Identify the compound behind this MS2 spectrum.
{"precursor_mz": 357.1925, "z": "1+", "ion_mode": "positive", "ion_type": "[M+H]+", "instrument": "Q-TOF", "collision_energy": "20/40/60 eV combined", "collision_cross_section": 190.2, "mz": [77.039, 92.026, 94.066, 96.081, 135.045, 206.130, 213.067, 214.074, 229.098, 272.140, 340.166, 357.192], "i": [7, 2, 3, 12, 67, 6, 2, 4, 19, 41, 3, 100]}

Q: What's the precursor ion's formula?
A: C19H25N4O3+
Q: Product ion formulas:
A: 272.140 C15H18N3O2+, 229.098 C13H13N2O2+, 96.081 C6H10N+
Q: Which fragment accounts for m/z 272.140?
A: C15H18N3O2+
Q: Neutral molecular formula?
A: C19H24N4O3
Q: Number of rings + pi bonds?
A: 10
Q: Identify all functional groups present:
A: amide, methoxy, tertiary amine, benzene ring, piperidine
Q: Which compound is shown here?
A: 2-{4-[5-(2-methoxyphenyl)-1,2,4-oxadiazol-3-yl]piperidin-1-yl}-N-(prop-2-en-1-yl)acetamide
Q: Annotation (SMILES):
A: C=CCNC(=O)CN1CCC(c2noc(-c3ccccc3OC)n2)CC1
